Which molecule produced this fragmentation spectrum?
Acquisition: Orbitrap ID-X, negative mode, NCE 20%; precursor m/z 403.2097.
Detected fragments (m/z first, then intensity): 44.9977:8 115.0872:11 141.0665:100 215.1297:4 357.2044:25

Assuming [M+HCOO]-, subtracting the adduct gives 403.2097 - 44.9982 = 358.2115 Da for the neutral.
Taking C18H26N6O2 from the 19 candidates at 5 ppm (-0.6 ppm error, RDBE 9).
Main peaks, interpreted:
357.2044 C18H25N6O2-, loss of formic acid from the adduct (CH2O2)
215.1297 C12H15N4-, loss of C7H12N2O4
141.0665 C6H9N2O2-, loss of C13H18N4O2
115.0872 C5H11N2O-, loss of C14H16N4O3
Give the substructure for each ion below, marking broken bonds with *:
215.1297 *Nc1cnn(-c2cc(C)ccn2)c1CCC
141.0665 *C(=O)NC(CCC)C(N)=O
115.0872 *NC(CCC)C(N)=O
The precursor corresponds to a C18H26N6O2 species with structure CCCc1c(NC(=O)NC(CCC)C(N)=O)cnn1-c1cc(C)ccn1.
